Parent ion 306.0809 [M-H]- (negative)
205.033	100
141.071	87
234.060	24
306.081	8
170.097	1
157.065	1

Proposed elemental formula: C15H17NO4S. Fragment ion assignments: 234.060 C12H12NO2S-, 205.033 C11H9O2S-, 141.071 C11H9-. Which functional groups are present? carboxylic acid; sulfonamide; benzene ring. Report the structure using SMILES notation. Cc1ccc2ccccc2c1S(=O)(=O)N(C)C(C)C(=O)O. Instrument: Bruker timsTOF Pro 2. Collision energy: stepped 20/40/60 eV. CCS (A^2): 169.3.
